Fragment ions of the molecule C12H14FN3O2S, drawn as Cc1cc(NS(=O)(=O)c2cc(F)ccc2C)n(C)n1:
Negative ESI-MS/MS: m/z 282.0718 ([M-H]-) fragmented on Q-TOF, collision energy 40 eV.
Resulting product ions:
strong (>30%): 110.072 [C5H8N3-] 154.997 [C7H4FOS-] 109.046 [C7H6F-]
medium (5-30%): 282.071 [C12H13FN3O2S-] 95.049 218.110 127.002 [C6H4FS-] 125.041 173.008 [C7H6FO2S-] 203.086 108.038 [C7H5F-] 188.063 109.064 124.033 142.997 [C6H4FOS-] 170.993 [C7H4FO2S-] 187.068
weak (<5%): 125.994 [C6H3FS-] 63.963 [O2S-] 173.051
